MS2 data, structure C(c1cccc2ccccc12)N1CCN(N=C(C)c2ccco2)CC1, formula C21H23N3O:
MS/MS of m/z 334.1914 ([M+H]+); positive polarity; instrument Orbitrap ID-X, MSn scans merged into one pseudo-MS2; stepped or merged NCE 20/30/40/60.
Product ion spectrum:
{"ms2": {"141.070": 100, "225.139": 48, "115.054": 38, "334.191": 17, "89.039": 7, "65.039": 5, "63.023": 4, "91.054": 4, "155.085": 3, "165.113": 3, "110.060": 3, "72.081": 3, "168.081": 2, "182.096": 2, "153.070": 2, "137.071": 2}}
